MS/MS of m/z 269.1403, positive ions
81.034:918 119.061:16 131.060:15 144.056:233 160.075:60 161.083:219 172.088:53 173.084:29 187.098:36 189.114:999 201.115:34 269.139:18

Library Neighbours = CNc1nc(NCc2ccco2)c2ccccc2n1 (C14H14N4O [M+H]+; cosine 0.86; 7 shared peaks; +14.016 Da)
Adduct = [M+H]+
Candidate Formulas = C12H25FOS2 (-0.2 ppm), C7H18ClFN8 (+1.2 ppm), C15H16N4O (+2.3 ppm), C11H21FO6 (+3.0 ppm), C14H20O5 (+7.3 ppm); 17 CHNOPSFCl formulas within 10 ppm
Formula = C15H16N4O
Precursor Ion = C15H17N4O+
Rdbe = 10
Smiles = CCNc1nc(NCc2ccco2)c2ccccc2n1
Name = N2-ethyl-N4-[(furan-2-yl)methyl]quinazoline-2,4-diamine
Instrument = Bruker timsTOF Pro 2
Collision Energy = 40 eV
Ccs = 165.0
